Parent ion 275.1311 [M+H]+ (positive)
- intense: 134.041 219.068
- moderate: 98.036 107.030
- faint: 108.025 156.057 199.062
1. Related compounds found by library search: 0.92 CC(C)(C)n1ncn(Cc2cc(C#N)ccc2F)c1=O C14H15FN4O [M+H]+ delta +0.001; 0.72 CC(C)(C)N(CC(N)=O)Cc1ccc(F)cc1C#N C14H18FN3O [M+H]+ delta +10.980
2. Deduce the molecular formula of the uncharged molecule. C14H15FN4O
3. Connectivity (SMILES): CC(C)(C)n1ncn(Cc2ccc(F)c(C#N)c2)c1=O
4. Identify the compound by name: 5-[(1-tert-butyl-5-oxo-4,5-dihydro-1H-1,2,4-triazol-4-yl)methyl]-2-fluorobenzonitrile
5. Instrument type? Bruker timsTOF Pro 2
6. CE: 20/40/60 eV combined
7. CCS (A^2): 230.7
